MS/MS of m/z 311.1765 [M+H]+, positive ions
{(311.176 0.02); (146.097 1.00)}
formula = C19H22N2O2
fragments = 146.097 C10H12N+
smiles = CCOc1ccccc1NC(=O)CN1CCc2c(C)cccc21
instrument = Bruker timsTOF Pro 2
collision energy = 20 eV
ccs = 177.9
